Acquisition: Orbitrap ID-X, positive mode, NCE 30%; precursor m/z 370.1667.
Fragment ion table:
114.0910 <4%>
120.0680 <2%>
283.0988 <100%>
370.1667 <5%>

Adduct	[M+H]+
Candidate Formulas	C22H19N5O (+1.3 ppm), C19H20FN5O2 (-1.8 ppm), C15H29Cl2N3O3 (+2.2 ppm), C13H25ClF5N3O (-3.3 ppm), C17H19F4N5 (+4.8 ppm); 33 CHNOPSFCl formulas within 5 ppm
Formula	C19H20FN5O2
Fragments	283.0988 C15H12FN4O+, 114.0910 C6H12NO+
Smiles	Fc1ccc(-c2noc(-c3ccc(NCCN4CCOCC4)nc3)n2)cc1
Name	5-[3-(4-FLUOROPHENYL)-1,2,4-OXADIAZOL-5-YL]-N-[2-(MORPHOLIN-4-YL)ETHYL]PYRIDIN-2-AMINE
